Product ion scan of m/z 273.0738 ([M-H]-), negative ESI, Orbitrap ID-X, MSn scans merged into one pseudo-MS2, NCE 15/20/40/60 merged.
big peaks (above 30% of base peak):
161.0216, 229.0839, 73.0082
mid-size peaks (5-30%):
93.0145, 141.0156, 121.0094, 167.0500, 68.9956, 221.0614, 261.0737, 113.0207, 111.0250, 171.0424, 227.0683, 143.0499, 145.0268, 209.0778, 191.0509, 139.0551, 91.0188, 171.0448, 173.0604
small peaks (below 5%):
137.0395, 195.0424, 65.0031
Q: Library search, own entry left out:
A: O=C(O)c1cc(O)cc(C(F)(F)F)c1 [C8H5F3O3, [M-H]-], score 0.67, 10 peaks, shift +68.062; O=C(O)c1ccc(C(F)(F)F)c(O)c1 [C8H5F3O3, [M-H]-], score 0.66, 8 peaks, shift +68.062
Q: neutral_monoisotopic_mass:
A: 274.0817
Q: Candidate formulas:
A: C11H18N2O2S2 (+0.4 ppm), C9H12F2N6S (-0.5 ppm), C16H12F2O2 (+2.0 ppm), C13H13F3O3 (-2.2 ppm), C6H13F3N6OS (-4.7 ppm); 21 CHNOPSFCl formulas within 5 ppm
Q: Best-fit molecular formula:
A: C13H13F3O3
Q: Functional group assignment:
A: carboxylic acid, benzene ring, trifluoromethyl
Q: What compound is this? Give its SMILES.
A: O=C(O)C1(c2cccc(C(F)(F)F)c2)CCOCC1
